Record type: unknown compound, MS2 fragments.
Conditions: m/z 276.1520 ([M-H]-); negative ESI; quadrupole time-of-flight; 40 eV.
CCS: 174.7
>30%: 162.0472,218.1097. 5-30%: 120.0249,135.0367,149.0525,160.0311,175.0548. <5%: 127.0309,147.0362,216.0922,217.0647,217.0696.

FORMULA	C15H20FN3O
SMILES	C(Nc1ncnc2ccc(F)cc12)(C(C)C)C(C)(C)O
